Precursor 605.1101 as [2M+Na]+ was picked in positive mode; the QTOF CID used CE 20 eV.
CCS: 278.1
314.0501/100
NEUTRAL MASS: 291.0599
FORMULA: C11H17NO4S2
